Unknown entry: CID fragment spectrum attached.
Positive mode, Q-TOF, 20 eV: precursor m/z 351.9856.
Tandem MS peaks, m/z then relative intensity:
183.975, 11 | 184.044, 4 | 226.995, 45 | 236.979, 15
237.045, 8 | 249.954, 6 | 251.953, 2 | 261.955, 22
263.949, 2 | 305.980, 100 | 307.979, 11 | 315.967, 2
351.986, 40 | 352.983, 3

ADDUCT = [M+H]+
PRECURSOR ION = C11H15BrNO5S+
NEUTRAL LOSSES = CH2O2 (formic acid (or H2O + CO)) to 305.980
FORMULA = C11H14BrNO5S
RDBE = 5
GROUPS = carboxylic acid; sulfone; alcohol; aniline nitrogen; benzene ring; aryl bromide
SMILES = CC(O)(CNc1c(Br)cccc1S(C)(=O)=O)C(=O)O
